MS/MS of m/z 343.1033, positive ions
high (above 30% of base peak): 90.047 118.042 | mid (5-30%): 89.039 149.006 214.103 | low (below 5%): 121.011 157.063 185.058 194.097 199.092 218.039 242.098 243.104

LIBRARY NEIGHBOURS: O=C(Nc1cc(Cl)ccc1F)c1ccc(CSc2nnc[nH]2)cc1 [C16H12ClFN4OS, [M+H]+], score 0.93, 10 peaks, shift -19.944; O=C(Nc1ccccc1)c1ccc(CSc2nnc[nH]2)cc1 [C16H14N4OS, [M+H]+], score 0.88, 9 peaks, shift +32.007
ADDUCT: [M+H]+
FORMULA: C17H15FN4OS
PRECURSOR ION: C17H16FN4OS+
FRAGMENTS: 214.103 C14H13FN+; 149.006 C8H5OS+; 89.039 C7H5+
SMILES: Cc1ccc(NC(=O)c2ccc(CSc3nnc[nH]3)cc2)c(F)c1
INSTRUMENT: Bruker timsTOF Pro 2
COLLISION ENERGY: 40 eV
